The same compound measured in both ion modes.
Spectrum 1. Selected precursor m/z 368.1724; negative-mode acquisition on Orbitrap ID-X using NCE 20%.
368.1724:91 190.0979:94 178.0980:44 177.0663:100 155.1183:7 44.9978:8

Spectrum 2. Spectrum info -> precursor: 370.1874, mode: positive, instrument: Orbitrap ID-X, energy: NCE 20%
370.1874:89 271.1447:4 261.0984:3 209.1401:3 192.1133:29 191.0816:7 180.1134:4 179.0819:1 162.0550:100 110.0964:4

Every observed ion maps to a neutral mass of 369.1797 from 368.1724 as [M-H]-; 369.1801 from 370.1874 as [M+H]+.
Formula	C19H23N5O3
Fragments	from the [M+H]+ precursor, 271.1447 C16H19N2O2+, 192.1133 C10H14N3O+, 191.0816 C10H11N2O2+, 162.0550 C9H8NO2+, 110.0964 C7H12N+
Smiles	Cn1c(C2C(C3CC3)CCN2C(=O)c2cnc3c(c2)CCOC3)n[nH]c1=O
